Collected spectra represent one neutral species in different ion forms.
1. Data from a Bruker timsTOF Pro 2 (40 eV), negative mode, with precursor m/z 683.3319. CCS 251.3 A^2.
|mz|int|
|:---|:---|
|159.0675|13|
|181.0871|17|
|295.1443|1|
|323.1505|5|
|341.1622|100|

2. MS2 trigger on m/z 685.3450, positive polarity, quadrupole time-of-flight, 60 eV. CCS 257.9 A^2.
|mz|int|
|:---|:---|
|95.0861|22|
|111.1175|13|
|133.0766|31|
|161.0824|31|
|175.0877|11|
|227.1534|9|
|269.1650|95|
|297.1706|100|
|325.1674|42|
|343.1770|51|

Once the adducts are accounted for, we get 342.1696 from 683.3319 as [2M-H]-; 342.1689 from 685.3450 as [2M+H]+.
formula: C18H22N4O3
fragments: from the [2M+H]+ precursor, 343.1770 C18H23N4O3+; 325.1674 C18H21N4O2+; 297.1706 C17H21N4O+; 161.0824 C8H9N4+; 95.0861 C7H11+
smiles: O=C(CC1(C(=O)O)CCCCCC1)Nc1cccc(-n2ccnn2)c1
